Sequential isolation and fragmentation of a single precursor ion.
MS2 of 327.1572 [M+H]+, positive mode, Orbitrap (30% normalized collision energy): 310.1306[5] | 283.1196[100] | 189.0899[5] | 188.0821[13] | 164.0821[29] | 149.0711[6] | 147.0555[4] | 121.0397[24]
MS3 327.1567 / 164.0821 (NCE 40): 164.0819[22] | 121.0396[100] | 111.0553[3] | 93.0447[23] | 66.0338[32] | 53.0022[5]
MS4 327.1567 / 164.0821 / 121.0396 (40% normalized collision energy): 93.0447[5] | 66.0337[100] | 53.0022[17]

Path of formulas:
C16H19N6O2+, minus C8H9N3O gives C8H10N3O+, minus C2H5N gives C6H5N2O+
FORMULA: C16H18N6O2
SMILES: Cc1ncncc1C(=O)N1CCN(c2ncccc2C(N)=O)CC1
